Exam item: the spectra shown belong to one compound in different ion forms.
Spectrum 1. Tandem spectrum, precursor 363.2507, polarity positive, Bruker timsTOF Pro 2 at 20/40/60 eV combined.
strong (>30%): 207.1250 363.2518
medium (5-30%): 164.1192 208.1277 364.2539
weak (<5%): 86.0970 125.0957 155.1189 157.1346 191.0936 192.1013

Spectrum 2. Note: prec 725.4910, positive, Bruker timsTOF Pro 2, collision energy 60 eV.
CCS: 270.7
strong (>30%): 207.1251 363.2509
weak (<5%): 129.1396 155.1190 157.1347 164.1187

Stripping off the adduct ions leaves 362.2434 from 363.2507 as [M+H]+, 362.2419 from 725.4910 as [2M+H]+.
Question: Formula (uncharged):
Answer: C18H30N6O2
Question: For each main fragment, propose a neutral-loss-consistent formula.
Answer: from the [M+H]+ precursor, 207.1250 C10H15N4O+; 191.0936 C9H11N4O+; 164.1192 C9H14N3+; 155.1189 C8H15N2O+; 125.0957 C8H13O+
Question: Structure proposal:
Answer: CCCN1CCCN(C(=O)NC2CCc3nnc(C(C)C)n3C2)CC1=O
Question: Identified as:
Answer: 3-oxo-N-[3-(propan-2-yl)-5H,6H,7H,8H-[1,2,4]triazolo[4,3-a]pyridin-6-yl]-4-propyl-1,4-diazepane-1-carboxamide
